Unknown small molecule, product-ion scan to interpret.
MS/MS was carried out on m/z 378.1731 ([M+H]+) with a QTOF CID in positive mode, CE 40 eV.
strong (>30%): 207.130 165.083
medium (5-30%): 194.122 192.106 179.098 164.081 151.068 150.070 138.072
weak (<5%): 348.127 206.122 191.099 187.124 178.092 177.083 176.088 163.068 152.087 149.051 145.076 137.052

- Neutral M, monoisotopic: 377.1652
- Formula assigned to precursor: C21H21FN5O+
- For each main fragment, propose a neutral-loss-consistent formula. 207.130 C12H16FN2+; 194.122 C11H15FN2+; 192.106 C11H13FN2+; 179.098 C10H12FN2+; 165.083 C9H10FN2+; 164.081 C8H10N3O+; 151.068 C8H8FN2+; 138.072 C8H9FN+
- m/z 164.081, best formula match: C8H10N3O+
- Name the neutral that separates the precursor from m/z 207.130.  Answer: C9H5N3O
- Deduce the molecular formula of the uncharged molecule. C21H20FN5O
- DBE: 14
- Structural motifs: aniline nitrogen, nitrile, benzene ring, aryl fluoride
- Enter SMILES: CCCN1CCN(Cc2nnc(-c3ccc(C#N)cc3)o2)c2cc(F)ccc21
